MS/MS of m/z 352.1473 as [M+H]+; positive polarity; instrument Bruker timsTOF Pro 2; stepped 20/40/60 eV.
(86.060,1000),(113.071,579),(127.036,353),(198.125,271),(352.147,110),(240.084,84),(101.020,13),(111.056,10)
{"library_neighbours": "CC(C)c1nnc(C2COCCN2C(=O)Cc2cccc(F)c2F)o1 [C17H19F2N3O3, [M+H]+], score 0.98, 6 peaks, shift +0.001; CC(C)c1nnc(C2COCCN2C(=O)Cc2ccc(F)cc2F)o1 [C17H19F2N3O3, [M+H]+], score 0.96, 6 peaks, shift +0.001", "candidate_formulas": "C12H17N9O4 (-0.9 ppm), C17H19F2N3O3 (+1.6 ppm), C21H22NO2P (+3.4 ppm); 66 CHNOPSFCl formulas within 10 ppm", "formula": "C17H19F2N3O3", "smiles": "O=C(Cc1cc(F)ccc1F)N1CCOCC1c1nnc(C(C)C)o1", "name": "2-(2,5-difluorophenyl)-1-{3-[5-(propan-2-yl)-1,3,4-oxadiazol-2-yl]morpholin-4-yl}ethan-1-one"}
